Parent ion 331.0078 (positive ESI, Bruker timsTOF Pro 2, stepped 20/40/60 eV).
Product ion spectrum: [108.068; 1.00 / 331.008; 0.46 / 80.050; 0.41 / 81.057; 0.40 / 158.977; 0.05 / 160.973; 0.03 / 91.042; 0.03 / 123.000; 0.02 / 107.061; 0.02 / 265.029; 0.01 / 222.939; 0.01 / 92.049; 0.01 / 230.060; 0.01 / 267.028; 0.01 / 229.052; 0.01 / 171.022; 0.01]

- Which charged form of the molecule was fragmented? [M+H]+
- MONOISOTOPIC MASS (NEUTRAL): 329.9997
- Composition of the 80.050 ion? C5H6N+
- Which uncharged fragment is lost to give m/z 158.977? C6H8N2O2S
- Formula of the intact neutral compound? C13H12Cl2N2O2S
- From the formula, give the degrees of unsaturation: 8
- Does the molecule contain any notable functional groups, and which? aniline nitrogen, sulfonamide, benzene ring, pyridine, aryl chloride
- In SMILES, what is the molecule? Cc1cccc(NS(=O)(=O)c2cc(Cl)c(Cl)cc2C)n1
